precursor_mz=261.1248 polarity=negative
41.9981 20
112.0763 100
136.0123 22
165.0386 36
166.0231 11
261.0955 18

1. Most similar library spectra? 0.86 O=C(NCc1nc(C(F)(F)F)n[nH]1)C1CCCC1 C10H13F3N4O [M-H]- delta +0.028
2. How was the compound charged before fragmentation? [M-H]-
3. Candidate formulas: C14H18N2O3 (+1.3 ppm), C7H18N8OS (-1.3 ppm), C12H20F2N2S (+2.1 ppm), C11H19FN2O4 (-3.1 ppm); 5 CHNOPSFCl formulas within 5 ppm
4. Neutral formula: C14H18N2O3
5. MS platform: Orbitrap ID-X
6. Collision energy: 45% (normalized)
